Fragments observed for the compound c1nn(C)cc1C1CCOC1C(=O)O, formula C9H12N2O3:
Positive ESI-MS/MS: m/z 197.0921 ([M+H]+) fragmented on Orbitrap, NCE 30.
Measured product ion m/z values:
weak, <5%:
82.0650; 109.0396 [C5H5N2O+]; 109.0759 [C6H9N2+]; 167.0815 [C8H11N2O2+]
medium, 5-30%:
94.0650 [C6H8N+]; 106.9999; 111.0552 [C5H7N2O+]; 133.0760 [C8H9N2+]; 169.0971 [C8H13N2O2+]
strong, >30%:
95.0603 [C5H7N2+]; 121.0759 [C7H9N2+]; 123.0552 [C6H7N2O+]; 123.0915 [C7H11N2+]; 151.0865 [C8H11N2O+]; 197.0920 [C9H13N2O3+]
